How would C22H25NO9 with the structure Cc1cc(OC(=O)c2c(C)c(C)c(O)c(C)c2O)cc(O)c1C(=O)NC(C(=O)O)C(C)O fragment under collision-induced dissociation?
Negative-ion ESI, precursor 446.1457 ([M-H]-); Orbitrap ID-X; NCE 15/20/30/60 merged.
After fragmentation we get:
[{100.004, 73.4%} / {105.034, 14.6%} / {133.066, 22.7%} / {144.030, 28.8%} / {151.076, 29.9%} / {177.055, 30.8%} / {252.086, 32.8%} / {296.112, 100.0%}]
